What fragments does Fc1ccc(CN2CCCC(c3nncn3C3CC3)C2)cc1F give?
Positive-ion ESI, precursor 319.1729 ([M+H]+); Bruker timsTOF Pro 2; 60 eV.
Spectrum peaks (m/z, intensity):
ABUNDANT: [127.036 [C7H5F2+]]
LESS ABUNDANT: [101.020,107.030 [C7H4F+]]
LOW ABUNDANCE: [136.088 [C7H10N3+]]
Collision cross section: 172.9
